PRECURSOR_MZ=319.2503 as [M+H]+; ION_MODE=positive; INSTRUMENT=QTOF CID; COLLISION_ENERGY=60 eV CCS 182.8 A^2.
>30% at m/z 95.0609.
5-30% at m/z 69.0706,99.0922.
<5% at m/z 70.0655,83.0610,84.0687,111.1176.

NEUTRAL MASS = 318.2420
FORMULA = C18H30N4O
RDBE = 6
SMILES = CCC1CCC(C(=O)N2CCN(Cc3nccn3C)CC2)CC1
